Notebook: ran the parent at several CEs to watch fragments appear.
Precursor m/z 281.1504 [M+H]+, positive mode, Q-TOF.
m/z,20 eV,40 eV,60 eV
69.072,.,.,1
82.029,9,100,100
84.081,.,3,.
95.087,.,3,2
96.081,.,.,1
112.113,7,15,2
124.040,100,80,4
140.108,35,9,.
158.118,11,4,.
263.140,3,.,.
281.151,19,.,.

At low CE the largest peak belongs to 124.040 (C6H6NO2+); by high CE, 82.029 (C4H4NO+) is largest.
Question: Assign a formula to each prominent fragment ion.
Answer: 158.118 C8H16NO2+, 140.108 C8H14NO+, 124.040 C6H6NO2+, 112.113 C7H14N+, 82.029 C4H4NO+
Question: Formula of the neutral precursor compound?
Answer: C14H20N2O4
Question: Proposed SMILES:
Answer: Cc1noc(C)c1C(=O)N1C(C)CCC(C(=O)O)C1C
